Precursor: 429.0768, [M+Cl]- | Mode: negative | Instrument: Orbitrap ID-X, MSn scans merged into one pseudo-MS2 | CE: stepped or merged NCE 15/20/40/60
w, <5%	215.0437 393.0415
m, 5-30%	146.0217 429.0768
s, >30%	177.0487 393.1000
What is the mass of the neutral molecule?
394.1075
Which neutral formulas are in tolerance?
C18H17F3N4OS (-0.3 ppm), C13H27ClO9S (+2.5 ppm), C19H19FO8 (+2.5 ppm), C21H16F2N4S (+2.6 ppm), C13H21F3O10 (-3.3 ppm); 91 CHNOPSFCl formulas within 5 ppm
Q: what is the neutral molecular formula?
C18H17F3N4OS
What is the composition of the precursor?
C18H17ClF3N4OS-
Major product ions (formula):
393.1000 C18H16F3N4OS-, 215.0437 C9H6F3N2O-
Characteristic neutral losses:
ClH (hydrogen chloride) to 393.1000
Q: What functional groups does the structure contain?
amide, pyridine, thiophene, pyrazole, trifluoromethyl
SMILES:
Cc1nn(CCNC(=O)c2ccc(C(F)(F)F)nc2)c(C)c1-c1ccsc1
